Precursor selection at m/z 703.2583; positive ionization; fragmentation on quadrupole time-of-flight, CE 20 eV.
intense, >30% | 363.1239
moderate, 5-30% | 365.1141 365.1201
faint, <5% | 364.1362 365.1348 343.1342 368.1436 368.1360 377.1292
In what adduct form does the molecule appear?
[2M+Na]+
Based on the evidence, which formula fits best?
C17H22ClFN2O2
